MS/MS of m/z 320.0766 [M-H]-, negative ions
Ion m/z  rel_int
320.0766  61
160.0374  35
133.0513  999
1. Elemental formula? C14H10F3N5O
2. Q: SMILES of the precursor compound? O=C(Nc1cccc(C(F)(F)F)c1)Nc1cccn2ncnc12
3. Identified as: 3-{[1,2,4]TRIAZOLO[1,5-A]PYRIDIN-8-YL}-1-[3-(TRIFLUOROMETHYL)PHENYL]UREA
4. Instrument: Orbitrap ID-X
5. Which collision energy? 15% (normalized)
